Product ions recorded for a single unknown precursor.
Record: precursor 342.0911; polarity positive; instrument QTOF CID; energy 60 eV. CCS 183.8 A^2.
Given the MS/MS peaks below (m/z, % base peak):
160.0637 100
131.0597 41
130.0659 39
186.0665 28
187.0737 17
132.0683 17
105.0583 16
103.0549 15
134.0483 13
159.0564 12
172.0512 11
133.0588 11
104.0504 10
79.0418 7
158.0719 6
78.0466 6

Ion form [M+H]+; neutral M computed as 342.0911 - 1.0073 = 341.0838.
83 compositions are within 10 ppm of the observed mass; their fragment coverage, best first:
C15H9F2N7O +0.5 ppm, 100%
C10H15N9OS2 -0.8 ppm, 100%
C17H15N3O3S +1.2 ppm, 100%
C14H16FN3O4S -2.1 ppm, 100%
C12H10F3N7O2 -2.9 ppm, 100%
Tie-break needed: C17H15N3O3S = C15H9F2N7O on fragment coverage. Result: C17H15N3O3S (+1.2 ppm, RDBE 12).
Peak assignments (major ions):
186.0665 C10H8N3O+, loss of C7H8O2S
158.0719 C9H8N3+, loss of C8H8O3S
78.0466 C6H6+, loss of C11H10N3O3S
Bond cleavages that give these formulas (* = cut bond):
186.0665 *Nc1cccc(-c2ccc(=O)[nH]n2)c1
With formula C17H15N3O3S, the structure that explains the spectrum is Cc1cccc(S(=O)(=O)Nc2cccc(-c3ccc(=O)[nH]n3)c2)c1.
